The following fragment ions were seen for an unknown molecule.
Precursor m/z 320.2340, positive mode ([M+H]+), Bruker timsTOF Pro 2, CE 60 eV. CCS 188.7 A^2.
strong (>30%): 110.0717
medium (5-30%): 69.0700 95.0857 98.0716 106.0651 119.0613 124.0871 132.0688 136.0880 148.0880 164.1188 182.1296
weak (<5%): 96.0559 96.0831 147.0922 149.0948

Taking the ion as [M+H]+, the neutral mass is 320.2340 - 1.0073 = 319.2267 Da.
A 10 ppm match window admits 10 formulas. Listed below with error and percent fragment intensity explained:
C18H29N3O2 +2.3 ppm, 98%
C11H26FN9O +7.2 ppm, 78%
C13H27F2N7 -9.0 ppm, 69%
Looks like C18H29N3O2 is the answer: fragments fit, +2.3 ppm, RDBE 6.
The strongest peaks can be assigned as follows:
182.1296 C9H16N3O+, loss of C9H14O
164.1188 C9H14N3+, loss of C9H16O2
110.0717 C5H8N3+, loss of C13H22O2
98.0716 C4H8N3+, loss of C14H22O2
95.0857 C7H11+, loss of C11H19N3O2
Each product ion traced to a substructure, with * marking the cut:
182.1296 *Nc1cc(C2CCCOC2)nn1C
98.0716 *Nc1cc(*)nn1C
95.0857 *C1CCCC(C)C1
Annotation: CC1CCCC(CC(=O)Nc2cc(C3CCCOC3)nn2C)C1, C18H29N3O2
